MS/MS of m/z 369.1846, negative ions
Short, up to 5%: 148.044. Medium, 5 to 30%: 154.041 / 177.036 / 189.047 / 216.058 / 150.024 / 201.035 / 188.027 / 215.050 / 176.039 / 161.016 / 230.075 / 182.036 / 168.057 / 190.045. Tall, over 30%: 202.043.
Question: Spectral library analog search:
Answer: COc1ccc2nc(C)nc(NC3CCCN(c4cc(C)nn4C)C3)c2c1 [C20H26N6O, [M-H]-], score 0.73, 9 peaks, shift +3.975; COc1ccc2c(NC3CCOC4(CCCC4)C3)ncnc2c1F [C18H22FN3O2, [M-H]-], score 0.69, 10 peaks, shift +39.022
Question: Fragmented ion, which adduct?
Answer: [M-H]-
Question: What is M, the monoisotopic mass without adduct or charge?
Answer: 370.1917
Question: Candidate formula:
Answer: C19H23FN6O
Question: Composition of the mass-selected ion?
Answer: C19H22FN6O-
Question: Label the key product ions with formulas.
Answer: 202.043 C10H5FN3O-; 189.047 C10H6FN2O-; 154.041 C9H4N3-
Question: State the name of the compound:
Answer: N-[1-(1,3-dimethyl-1H-pyrazol-5-yl)piperidin-3-yl]-7-fluoro-6-methoxyquinazolin-4-amine
Question: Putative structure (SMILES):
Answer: COc1cc2c(NC3CCCN(c4cc(C)nn4C)C3)ncnc2cc1F
Question: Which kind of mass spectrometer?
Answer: Bruker timsTOF Pro 2
Question: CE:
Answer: 60 eV
Question: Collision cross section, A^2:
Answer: 194.4
